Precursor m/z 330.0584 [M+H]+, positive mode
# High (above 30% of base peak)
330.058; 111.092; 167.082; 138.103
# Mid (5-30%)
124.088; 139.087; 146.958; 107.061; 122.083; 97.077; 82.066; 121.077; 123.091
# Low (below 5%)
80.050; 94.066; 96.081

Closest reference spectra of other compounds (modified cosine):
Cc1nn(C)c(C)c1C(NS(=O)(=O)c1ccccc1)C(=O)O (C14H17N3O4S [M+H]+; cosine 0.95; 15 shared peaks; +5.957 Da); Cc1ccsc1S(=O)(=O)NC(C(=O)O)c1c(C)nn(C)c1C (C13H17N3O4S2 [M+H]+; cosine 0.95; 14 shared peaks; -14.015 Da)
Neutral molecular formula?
C12H15N3O4S2
Assign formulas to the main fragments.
167.082 C8H11N2O2+, 138.103 C7H12N3+, 111.092 C6H11N2+
SMILES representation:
N(C(C(=O)O)c1c(C)nn(C)c1C)S(=O)(=O)c1cccs1
Which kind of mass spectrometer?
Bruker timsTOF Pro 2
Collision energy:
20/40/60 eV combined
CCS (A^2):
170.9
